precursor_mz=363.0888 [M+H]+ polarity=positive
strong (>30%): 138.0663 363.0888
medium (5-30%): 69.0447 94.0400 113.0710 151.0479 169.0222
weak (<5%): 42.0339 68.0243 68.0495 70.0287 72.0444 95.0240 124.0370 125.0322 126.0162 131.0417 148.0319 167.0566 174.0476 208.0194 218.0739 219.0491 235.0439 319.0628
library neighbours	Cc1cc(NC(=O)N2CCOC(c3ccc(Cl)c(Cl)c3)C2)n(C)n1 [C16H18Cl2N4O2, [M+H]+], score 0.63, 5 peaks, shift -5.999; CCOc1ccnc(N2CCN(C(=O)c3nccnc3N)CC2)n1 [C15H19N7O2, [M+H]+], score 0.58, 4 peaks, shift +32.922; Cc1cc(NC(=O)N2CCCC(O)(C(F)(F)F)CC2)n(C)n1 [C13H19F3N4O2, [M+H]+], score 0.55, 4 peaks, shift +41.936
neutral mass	362.0814
formula	C11H12F6N4O3
smiles	FC(F)(F)COc1nc(OCC(F)(F)F)nc(N2CCOCC2)n1
instrument	Orbitrap ID-X
collision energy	NCE 20/60 merged
